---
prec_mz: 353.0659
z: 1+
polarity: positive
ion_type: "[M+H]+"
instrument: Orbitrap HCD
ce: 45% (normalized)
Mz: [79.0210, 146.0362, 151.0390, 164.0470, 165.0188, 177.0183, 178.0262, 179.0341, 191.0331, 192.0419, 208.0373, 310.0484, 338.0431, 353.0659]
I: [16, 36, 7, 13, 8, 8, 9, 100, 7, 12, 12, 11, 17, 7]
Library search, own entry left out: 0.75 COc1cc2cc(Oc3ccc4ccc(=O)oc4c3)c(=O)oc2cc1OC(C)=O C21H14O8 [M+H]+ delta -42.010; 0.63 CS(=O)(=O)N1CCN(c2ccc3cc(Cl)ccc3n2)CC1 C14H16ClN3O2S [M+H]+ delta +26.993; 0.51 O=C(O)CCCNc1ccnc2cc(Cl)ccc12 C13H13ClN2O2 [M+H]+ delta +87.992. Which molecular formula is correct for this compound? C19H12O7. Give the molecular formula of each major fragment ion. 338.0431 C18H10O7+; 179.0341 C9H7O4+; 146.0362 C9H6O2+. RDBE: 14. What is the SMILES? O(C)c1cc2cc(Oc3ccc4ccc(=O)oc4c3)c(=O)oc2cc1O. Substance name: Daphnoretin. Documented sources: Wikstroemia indica, Stellera chamaejasme, Securigera varia, Edgeworthia chrysantha and others.
